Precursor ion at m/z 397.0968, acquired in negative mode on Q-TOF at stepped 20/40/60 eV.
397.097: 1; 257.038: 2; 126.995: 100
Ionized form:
[M-H]-
Possible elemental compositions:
C17H20F2N4OS2 (-1.5 ppm), C21H19ClN2O4 (+1.9 ppm), C13H23ClF4N2O3S (-3.3 ppm), C13H21Cl2F5N4 (-5.7 ppm), C15H18N4O9 (-8.3 ppm); 200 CHNOPSFCl formulas within 10 ppm
From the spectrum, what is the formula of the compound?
C21H19ClN2O4
What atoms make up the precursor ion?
C21H18ClN2O4-
Write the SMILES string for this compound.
CN1CCC(NC(=O)c2oc3ccccc3c2COc2ccccc2Cl)C1=O
